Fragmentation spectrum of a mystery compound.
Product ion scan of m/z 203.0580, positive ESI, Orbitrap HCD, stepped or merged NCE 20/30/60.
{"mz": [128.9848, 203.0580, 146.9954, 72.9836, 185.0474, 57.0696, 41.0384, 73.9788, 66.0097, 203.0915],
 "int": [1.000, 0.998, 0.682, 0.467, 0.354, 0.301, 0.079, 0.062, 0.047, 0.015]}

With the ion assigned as [M+H]+, the free molecule has mass 203.0580 - 1.0073 = 202.0507.
Accurate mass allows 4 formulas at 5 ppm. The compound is C8H11ClN2O2 (-0.9 ppm, 4 rings plus double bonds).
Fragment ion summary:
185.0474 C8H10ClN2O+, loss of water (H2O)
146.9954 C4H4ClN2O2+, loss of C4H8
128.9848 C4H2ClN2O+, loss of C4H10O
57.0696 C4H9+, loss of C4H3ClN2O2; butyl cation
41.0384 C3H5+, loss of C5H7ClN2O2
The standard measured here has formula C8H11ClN2O2 and structure CCC(C)n1cc(Cl)c(C(=O)O)n1.
